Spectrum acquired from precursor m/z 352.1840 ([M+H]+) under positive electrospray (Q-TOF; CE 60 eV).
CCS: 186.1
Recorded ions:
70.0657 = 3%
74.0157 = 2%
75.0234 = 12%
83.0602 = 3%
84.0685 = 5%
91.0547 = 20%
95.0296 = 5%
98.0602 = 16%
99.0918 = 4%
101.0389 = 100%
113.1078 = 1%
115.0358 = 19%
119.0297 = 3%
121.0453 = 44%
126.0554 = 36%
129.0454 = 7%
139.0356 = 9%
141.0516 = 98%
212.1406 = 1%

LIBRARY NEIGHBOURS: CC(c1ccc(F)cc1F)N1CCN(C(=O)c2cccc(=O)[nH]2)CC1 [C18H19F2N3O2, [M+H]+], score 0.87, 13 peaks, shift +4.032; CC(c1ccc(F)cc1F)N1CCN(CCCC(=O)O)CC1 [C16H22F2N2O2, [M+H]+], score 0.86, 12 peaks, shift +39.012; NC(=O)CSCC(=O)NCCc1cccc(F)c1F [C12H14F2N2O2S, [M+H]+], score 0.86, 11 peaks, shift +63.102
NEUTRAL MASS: 351.1758
CANDIDATE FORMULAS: C18H23F2N3O2 (+2.5 ppm), C11H26N7O4P (-4.7 ppm), C17H25N3O5 (-7.7 ppm); 40 CHNOPSFCl formulas within 10 ppm
FORMULA: C18H23F2N3O2
FRAGMENTS: 141.0516 C8H7F2+, 126.0554 C6H8NO2+, 121.0453 C8H6F+, 101.0389 C8H5+, 91.0547 C7H7+
GROUPS: imide; tertiary amine; benzene ring; piperazine; aryl fluoride
SMILES: C1CC(=O)N(CCN2CCN(C(C)c3ccc(F)c(F)c3)CC2)C1=O
